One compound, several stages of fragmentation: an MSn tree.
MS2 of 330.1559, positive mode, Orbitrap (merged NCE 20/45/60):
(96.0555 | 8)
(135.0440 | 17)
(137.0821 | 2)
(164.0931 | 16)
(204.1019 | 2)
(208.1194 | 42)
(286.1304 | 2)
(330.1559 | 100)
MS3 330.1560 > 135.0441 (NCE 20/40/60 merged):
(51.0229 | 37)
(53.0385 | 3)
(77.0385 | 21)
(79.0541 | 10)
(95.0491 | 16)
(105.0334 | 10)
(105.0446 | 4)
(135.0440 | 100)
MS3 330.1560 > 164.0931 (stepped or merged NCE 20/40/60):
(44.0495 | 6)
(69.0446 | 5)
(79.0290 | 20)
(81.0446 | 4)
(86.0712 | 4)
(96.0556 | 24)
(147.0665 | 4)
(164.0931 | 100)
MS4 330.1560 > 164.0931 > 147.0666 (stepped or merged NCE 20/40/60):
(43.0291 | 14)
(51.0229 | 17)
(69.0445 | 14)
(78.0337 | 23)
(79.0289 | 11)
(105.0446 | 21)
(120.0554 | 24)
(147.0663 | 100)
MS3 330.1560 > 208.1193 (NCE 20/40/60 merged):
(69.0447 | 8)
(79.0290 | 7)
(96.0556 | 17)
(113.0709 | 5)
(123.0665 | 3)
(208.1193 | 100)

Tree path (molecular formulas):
C16H20N5O3+ -(C8H13N5O)-> C8H7O2+
C16H20N5O3+ -(C9H10O3)-> C7H10N5+ -(H3N)-> C7H7N4+
C16H20N5O3+ -(C7H6O2)-> C9H14N5O+
How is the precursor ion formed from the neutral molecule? [M+H]+. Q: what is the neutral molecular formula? C16H19N5O3. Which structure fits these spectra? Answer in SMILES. c1(N2CCOCC2)nc(N)c(Cc2ccc3c(c2)OCO3)c(N)n1. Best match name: 6-amino-5-(1,3-benzodioxol-5-ylmethyl)-2-(4-morpholinyl)-4-pyrimidinylamine.
